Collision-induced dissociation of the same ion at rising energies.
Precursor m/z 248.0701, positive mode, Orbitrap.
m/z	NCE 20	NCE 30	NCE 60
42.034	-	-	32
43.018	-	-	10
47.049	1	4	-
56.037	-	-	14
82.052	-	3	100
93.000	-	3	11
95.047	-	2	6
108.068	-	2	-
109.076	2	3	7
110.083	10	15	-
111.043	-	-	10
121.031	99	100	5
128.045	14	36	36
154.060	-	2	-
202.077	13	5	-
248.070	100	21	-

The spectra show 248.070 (C8H14N3O4S+) as the strongest signal at low energy, with 82.052 (C4H6N2+) taking its place at high energy.
{"adduct": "[M+H]+", "fragments": "202.077 C8H14N2O2S+; 128.045 C4H6N3O2+; 121.031 C4H9O2S+; 111.043 C4H5N3O+; 110.083 C6H10N2+; 93.000 C2H5O2S+; 82.052 C4H6N2+", "formula": "C8H13N3O4S", "class": "Imidazoles", "smiles": "CCS(=O)(=O)CCn1c([N+](=O)[O-])cnc1C", "name": "tinidazole"}
